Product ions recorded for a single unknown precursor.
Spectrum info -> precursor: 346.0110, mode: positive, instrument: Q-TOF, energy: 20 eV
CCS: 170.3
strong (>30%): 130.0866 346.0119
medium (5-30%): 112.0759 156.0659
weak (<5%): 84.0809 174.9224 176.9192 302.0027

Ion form [M+H]+; neutral M computed as 346.0110 - 1.0073 = 345.0037.
Allowing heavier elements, C13H16BrNO3S fits at +0.9 ppm (RDBE 6).
Consistent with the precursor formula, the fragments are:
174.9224 C5H4BrS+, loss of C8H13NO3
156.0659 C7H10NO3+, loss of C6H7BrS
130.0866 C6H12NO2+, loss of C7H5BrOS
112.0759 C6H10NO+, loss of C7H7BrO2S
84.0809 C5H10N+, loss of C8H7BrO3S; tetrahydropyridinium (piperidine type)
Formula C13H16BrNO3S - structure O=C(O)C1CCN(C(=O)CCc2cc(Br)cs2)CC1.
